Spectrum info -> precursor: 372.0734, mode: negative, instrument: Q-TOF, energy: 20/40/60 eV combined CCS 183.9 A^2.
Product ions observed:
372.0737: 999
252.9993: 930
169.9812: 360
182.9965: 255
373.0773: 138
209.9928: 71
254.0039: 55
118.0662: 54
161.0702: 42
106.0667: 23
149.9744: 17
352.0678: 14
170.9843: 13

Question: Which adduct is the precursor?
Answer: [M-H]-
Question: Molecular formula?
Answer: C16H15ClF3N3O2
Question: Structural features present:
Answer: amide; pyridine; pyrrolidine; trifluoromethyl; aryl chloride
Question: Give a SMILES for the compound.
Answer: O=C(c1cnc(OCC(F)(F)F)c(Cl)c1)N1CCCC1c1ccc[nH]1
